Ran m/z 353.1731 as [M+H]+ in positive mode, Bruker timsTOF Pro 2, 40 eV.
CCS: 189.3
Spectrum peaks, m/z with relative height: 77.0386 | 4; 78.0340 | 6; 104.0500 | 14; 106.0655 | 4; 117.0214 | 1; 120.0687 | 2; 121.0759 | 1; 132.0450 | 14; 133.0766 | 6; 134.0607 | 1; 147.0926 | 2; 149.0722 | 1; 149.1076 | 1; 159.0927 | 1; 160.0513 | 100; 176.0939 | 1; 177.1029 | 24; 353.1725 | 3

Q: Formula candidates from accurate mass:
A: C18H20N6O2 (+3.0 ppm), C14H25FN2O7 (+3.5 ppm), C18H22F6 (+9.2 ppm); 57 CHNOPSFCl formulas within 10 ppm
Q: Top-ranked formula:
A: C18H20N6O2
Q: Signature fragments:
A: 77.0386 = phenyl
Q: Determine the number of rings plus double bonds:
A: 12
Q: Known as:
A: 1-methyl-N-{[6-(morpholin-4-yl)pyridin-2-yl]methyl}-1H-1,2,3-benzotriazole-6-carboxamide
Q: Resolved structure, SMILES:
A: n1c(CNC(=O)c2ccc3nnn(C)c3c2)cccc1N1CCOCC1
